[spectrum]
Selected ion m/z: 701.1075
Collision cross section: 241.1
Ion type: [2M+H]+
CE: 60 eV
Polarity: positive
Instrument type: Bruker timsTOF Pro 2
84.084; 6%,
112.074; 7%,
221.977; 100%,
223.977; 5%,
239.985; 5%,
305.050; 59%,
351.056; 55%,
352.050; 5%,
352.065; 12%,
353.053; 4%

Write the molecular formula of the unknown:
C16H15ClN2O3S
What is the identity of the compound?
1-[2-(3-chlorophenyl)-1,3-thiazole-4-carbonyl]-3-methylpyrrolidine-3-carboxylic acid
Resolved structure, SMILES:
CC1(C(=O)O)CCN(C(=O)c2csc(-c3cccc(Cl)c3)n2)C1
